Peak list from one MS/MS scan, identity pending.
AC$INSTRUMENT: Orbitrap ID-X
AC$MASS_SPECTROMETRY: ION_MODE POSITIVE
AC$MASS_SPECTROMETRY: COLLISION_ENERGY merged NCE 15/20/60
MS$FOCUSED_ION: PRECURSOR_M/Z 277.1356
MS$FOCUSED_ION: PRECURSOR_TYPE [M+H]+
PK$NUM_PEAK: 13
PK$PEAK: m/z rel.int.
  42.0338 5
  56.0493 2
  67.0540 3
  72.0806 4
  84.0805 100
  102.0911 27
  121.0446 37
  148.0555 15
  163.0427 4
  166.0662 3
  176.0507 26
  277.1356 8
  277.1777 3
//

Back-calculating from [M+H]+, 277.1356 - 1.0073 yields a neutral mass of 276.1283 Da.
Q: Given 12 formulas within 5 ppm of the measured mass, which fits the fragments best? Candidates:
C8H17FN8S +0.8 ppm, 67%
C6H19F2N6O2P +2.9 ppm, 97%
C15H17FN2O2 +3.3 ppm, 100%
The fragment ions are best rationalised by C15H17FN2O2 (delta +3.3 ppm, RDBE 8).
Given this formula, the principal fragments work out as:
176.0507 C10H7FNO+, loss of C5H11NO
163.0427 C9H6FNO+, loss of C6H12NO
148.0555 C9H7FN+, loss of C6H11NO2
102.0911 C5H12NO+, loss of C10H6FNO
84.0805 C5H10N+, loss of C10H8FNO2
72.0806 C4H10N+, loss of C11H8FNO2
42.0338 C2H4N+, loss of C13H14FNO2
Structural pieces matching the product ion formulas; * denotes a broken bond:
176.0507 *C(=O)c1cc2c(C)cc(F)cc2[nH]1
163.0427 *C(=O)c1cc2c(*)cc(F)cc2[nH]1
148.0555 *c1cc2c(C)cc(F)cc2[nH]1
102.0911 *NC1(CCO)CC1
Correct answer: Cc1cc(F)cc2[nH]c(C(=O)NC3(CCO)CC3)cc12 with formula C15H17FN2O2
